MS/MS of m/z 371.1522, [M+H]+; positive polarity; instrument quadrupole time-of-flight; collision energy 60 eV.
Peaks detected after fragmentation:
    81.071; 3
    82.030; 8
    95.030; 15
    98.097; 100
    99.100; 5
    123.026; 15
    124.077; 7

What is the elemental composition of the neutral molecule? C19H19FN4O3. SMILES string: O=C(Cc1ccon1)N1CCCCCC1c1noc(-c2ccc(F)cc2)n1.
